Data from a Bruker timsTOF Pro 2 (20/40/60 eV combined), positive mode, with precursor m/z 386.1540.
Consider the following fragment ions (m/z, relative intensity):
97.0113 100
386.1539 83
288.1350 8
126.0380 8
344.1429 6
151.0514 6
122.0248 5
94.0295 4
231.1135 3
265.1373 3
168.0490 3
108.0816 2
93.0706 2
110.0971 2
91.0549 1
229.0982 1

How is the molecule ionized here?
[M+H]+
What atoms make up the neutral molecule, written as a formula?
C20H23N3O3S
Give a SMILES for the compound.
CC(=O)N(Cc1ccsc1)C1CC12CCN(C(=O)c1ncccc1O)CC2
